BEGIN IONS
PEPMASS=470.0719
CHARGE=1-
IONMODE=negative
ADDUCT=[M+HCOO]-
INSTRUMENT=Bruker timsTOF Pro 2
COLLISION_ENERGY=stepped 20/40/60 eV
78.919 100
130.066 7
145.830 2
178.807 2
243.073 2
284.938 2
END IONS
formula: C21H20BrN3O2
groups: amide, benzene ring, indole, pyrrolidine, aryl bromide
name: 1-{2-[2-(2-bromophenyl)pyrrolidin-1-yl]-2-oxoethyl}-1H-indole-3-carboxamide
smiles: O=C(Cn1cc(C(N)=O)c2ccccc21)N1CCCC1c1ccccc1Br
